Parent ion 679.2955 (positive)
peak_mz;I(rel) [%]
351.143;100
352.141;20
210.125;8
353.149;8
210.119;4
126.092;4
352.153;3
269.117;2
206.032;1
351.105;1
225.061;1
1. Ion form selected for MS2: [2M+Na]+
2. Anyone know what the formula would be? C17H20N4O3
3. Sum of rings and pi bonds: 10
4. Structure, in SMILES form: Cc1nnc(C2CN(CCOc3ccccc3C#N)CC(C)O2)o1
5. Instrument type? Bruker timsTOF Pro 2
6. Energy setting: 60 eV
7. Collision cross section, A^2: 262.1
